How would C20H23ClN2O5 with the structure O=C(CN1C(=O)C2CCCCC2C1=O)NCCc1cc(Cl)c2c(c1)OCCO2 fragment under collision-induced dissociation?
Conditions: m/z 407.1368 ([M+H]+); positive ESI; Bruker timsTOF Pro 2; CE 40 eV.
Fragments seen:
| m/z | rel. int. |
|---|---|
| 81.070 | 66 |
| 95.049 | 103 |
| 95.086 | 63 |
| 110.097 | 71 |
| 162.068 | 94 |
| 166.087 | 999 |
| 197.037 | 554 |
Collision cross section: 187.3
